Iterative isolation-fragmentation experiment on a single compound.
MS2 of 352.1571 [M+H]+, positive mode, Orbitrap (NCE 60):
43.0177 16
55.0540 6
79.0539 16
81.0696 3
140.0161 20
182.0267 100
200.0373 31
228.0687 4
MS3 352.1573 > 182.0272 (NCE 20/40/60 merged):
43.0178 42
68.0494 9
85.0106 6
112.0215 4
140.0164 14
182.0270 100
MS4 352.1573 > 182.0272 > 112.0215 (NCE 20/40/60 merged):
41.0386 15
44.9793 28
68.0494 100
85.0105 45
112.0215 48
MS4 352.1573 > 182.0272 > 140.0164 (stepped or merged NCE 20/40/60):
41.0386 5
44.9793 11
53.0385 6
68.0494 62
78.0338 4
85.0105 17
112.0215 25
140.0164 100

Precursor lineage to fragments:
C18H26NO4S+ -(C10H18O2)-> C8H8NO2S+ -(C2H2O)-> C6H6NOS+
From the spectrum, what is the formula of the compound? C18H25NO4S
Elucidated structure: CCOC(=O)c1c(NC(=O)CCC2CCCC2)sc(C(C)=O)c1C
